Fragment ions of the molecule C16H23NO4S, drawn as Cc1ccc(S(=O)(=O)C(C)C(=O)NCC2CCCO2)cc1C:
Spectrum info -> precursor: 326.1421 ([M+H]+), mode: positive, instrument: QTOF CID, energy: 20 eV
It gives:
{"mass": [84.0818,85.0657,102.0919,133.1020,153.0376,157.1105,169.0328,225.0588,242.0854,254.0856,308.1322,326.1430],
 "intensity": [3,29,11,6,4,3,5,14,33,3,10,100],
 "assignment": ["C5H10N+","C5H9O+","C5H12NO+","","C8H9OS+","C8H15NO2+","C8H9O2S+","C11H13O3S+","C11H16NO3S+","C12H16NO3S+","C16H22NO3S+","C16H24NO4S+"]}
